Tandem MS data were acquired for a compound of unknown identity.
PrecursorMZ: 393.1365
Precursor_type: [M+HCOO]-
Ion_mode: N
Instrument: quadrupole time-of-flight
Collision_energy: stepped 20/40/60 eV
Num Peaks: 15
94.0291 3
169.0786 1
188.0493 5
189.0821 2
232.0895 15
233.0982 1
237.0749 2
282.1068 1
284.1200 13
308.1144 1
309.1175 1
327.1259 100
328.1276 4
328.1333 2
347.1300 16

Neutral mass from [M+HCOO]-: 393.1365 - 44.9982 = 348.1383 Da.
Filtering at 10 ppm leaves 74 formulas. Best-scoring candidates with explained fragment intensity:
C10H15F3N10O +0.2 ppm, 100%
C20H17FN4O -1.0 ppm, 100%
C13H14F2N10 +3.4 ppm, 100%
C17H18F2N4O2 -4.3 ppm, 100%
Candidates C17H18F2N4O2 and C13H14F2N10 share identical fragment coverage; final call C17H18F2N4O2 (-4.3 ppm, RDBE 10).
The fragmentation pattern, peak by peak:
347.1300 C17H17F2N4O2-, loss of formic acid from the adduct (CH2O2)
327.1259 C17H16FN4O2-, loss of CH3FO2
284.1200 C16H15FN3O-, loss of C2H4FNO3
232.0895 C12H11FN3O-, loss of C6H8FNO3
For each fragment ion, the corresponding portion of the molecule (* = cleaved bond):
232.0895 *N(*)C(=O)c1ccc(-n2nc(C)cc2C)c(F)c1
This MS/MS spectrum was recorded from Cc1cc(C)n(-c2ccc(C(=O)N3CC(F)CC3C(N)=O)cc2F)n1, which has the formula C17H18F2N4O2.
